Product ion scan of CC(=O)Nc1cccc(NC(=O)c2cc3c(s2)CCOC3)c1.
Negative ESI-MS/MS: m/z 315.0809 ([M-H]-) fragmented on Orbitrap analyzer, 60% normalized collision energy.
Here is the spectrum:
- INTENSE (>30%): 109.0112, 133.0401
- MODERATE (5-30%): 41.9981, 63.0235, 139.0216, 175.0505
- FAINT (<5%): 56.9799
